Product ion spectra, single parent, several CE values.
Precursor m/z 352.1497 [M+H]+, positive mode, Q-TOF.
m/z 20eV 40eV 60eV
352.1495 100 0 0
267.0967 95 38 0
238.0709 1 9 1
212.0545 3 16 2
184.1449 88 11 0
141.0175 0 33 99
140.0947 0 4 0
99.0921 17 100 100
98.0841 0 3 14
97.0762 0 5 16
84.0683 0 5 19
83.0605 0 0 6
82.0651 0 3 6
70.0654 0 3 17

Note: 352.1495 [C17H23FN3O2S+] is the top peak at low CE, replaced by 99.0921 [C5H11N2+] once the energy is high.
- Give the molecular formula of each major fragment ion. 267.0967 C13H16FN2OS+; 212.0545 C10H11FNOS+; 184.1449 C9H18N3O+; 141.0175 C7H6FS+; 99.0921 C5H11N2+; 98.0841 C5H10N2+; 97.0762 C5H9N2+; 84.0683 C4H8N2+
- What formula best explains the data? C17H22FN3O2S
- Structure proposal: C(=O)(CN1CCN(C(=O)CSc2ccc(F)cc2)CC1)NCC=C
- Structure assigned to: 2-(4-{2-[(4-fluorophenyl)sulfanyl]acetyl}piperazin-1-yl)-N-(prop-2-en-1-yl)acetamide
